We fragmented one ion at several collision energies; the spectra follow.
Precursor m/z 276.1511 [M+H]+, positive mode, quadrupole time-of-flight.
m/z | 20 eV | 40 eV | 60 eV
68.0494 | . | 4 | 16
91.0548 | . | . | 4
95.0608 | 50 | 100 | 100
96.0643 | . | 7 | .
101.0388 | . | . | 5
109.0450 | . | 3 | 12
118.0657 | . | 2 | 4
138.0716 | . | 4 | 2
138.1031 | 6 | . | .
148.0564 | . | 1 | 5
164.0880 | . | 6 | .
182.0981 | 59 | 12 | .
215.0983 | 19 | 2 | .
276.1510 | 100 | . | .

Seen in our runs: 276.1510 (C15H19FN3O+) tops the low-energy scan, 95.0608 (C5H7N2+) tops the high-energy scan.
formula	C15H18FN3O
smiles	Cc1c[nH]nc1CN1CCOC(c2cccc(F)c2)C1
